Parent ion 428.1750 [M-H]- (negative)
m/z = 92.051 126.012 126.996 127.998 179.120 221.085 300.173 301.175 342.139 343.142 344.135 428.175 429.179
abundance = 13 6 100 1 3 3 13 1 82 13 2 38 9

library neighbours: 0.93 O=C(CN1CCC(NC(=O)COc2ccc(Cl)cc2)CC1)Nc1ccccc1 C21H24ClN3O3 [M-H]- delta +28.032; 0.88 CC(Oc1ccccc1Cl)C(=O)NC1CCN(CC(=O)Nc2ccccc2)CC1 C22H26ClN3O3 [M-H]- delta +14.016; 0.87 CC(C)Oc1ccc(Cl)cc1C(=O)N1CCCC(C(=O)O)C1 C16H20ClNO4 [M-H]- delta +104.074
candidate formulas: C23H28ClN3O3 (+0.8 ppm), C10H27ClF3N9O4 (-0.9 ppm), C14H32N5O6PS (+2.8 ppm), C10H25F5N9O2P (+7.9 ppm); 131 CHNOPSFCl formulas within 10 ppm
formula: C23H28ClN3O3
fragments: 342.139 C19H21ClN3O-, 126.996 C6H4ClO-, 92.051 C6H6N-
rdbe: 11
smiles: CC(C)(Oc1ccc(Cl)cc1)C(=O)NC1CCN(CC(=O)Nc2ccccc2)CC1
instrument: Bruker timsTOF Pro 2
collision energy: stepped 20/40/60 eV
ccs: 203.1
